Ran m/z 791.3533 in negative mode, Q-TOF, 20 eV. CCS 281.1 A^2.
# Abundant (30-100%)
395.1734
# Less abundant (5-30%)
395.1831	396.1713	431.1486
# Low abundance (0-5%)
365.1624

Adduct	[2M-H]-
Formula	C21H24N4O4
Precursor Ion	C42H47N8O8-
Fragments	365.1624 C20H21N4O3-
Name	N-{4-[(5-cyclopropyl-1,2,4-oxadiazol-3-yl)methoxy]phenyl}-1-(cyclopropylmethyl)-5-oxopyrrolidine-3-carboxamide
Smiles	O=C(Nc1ccc(OCc2noc(C3CC3)n2)cc1)C1CC(=O)N(CC2CC2)C1
